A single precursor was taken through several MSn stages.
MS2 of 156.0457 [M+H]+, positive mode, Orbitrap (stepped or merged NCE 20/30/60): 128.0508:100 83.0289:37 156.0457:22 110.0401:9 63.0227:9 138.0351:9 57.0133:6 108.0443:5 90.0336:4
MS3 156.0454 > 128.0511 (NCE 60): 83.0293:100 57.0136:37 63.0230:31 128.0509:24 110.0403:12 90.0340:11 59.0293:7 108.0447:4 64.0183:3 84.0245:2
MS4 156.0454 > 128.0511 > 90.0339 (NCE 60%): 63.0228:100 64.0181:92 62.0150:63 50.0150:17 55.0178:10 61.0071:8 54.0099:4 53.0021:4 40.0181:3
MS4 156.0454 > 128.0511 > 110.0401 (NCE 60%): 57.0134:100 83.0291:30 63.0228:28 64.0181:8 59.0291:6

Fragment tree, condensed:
C7H7FNO2+ -(CO)-> C6H7FNO+ -(FH3O)-> C6H4N+
C7H7FNO2+ -(CO)-> C6H7FNO+ -(H2O)-> C6H5FN+
1. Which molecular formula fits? C7H6FNO2
2. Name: 2-(5-FLUOROPYRIDIN-2-YL)ACETIC ACID
3. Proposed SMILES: O=C(O)Cc1ccc(F)cn1
